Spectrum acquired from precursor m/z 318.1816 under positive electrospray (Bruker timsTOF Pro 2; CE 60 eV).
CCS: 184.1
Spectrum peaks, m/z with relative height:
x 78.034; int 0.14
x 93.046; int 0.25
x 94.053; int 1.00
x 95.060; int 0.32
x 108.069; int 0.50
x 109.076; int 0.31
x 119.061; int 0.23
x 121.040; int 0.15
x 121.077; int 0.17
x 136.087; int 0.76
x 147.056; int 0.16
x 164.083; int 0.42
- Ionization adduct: [M+H]+
- Elemental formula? C17H23N3O3
- What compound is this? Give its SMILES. CC(C)C(=O)Nc1cc(C(=O)N2CCOCC2C2CC2)ccn1
